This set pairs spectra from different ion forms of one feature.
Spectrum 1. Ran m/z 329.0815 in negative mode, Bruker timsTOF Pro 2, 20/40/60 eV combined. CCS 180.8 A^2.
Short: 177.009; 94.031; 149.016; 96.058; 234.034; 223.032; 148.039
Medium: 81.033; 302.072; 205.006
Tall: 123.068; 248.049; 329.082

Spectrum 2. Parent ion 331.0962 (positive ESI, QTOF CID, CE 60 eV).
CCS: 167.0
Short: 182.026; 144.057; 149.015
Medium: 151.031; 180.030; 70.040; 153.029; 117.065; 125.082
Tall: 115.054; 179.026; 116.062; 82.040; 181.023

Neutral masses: 330.0888 from 329.0815 as [M-H]-, 330.0889 from 331.0962 as [M+H]+.
From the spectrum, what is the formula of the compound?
C16H15ClN4O2
What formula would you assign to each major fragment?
from the [M-H]- precursor, 302.072 C15H13ClN3O2-, 248.049 C13H11ClNO2-, 205.006 C11H6ClO2-, 123.068 C5H7N4-, 81.033 C5H5O-
What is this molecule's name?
2-(6-chloro-7-methyl-1-benzofuran-3-yl)-1-{5H,6H,7H,8H-[1,2,4]triazolo[4,3-a]pyrazin-7-yl}ethan-1-one
Can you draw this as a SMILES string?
Cc1c(Cl)ccc2c(CC(=O)N3CCn4cnnc4C3)coc12
